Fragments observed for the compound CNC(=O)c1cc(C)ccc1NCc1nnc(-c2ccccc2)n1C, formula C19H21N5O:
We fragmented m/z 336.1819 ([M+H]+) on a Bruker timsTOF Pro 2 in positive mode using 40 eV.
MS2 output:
91.0548 (int. 4) (C7H7+)
118.0657 (int. 23) (C8H8N+)
119.0605 (int. 5) (C7H7N2+)
134.0605 (int. 3) (C8H8NO+)
146.0607 (int. 100) (C9H8NO+)
160.0875 (int. 55) (C9H10N3+)
172.0876 (int. 34) (C10H10N3+)
177.1024 (int. 7) (C10H13N2O+)
305.1388 (int. 6) (C18H17N4O+)
CCS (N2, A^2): 185.3
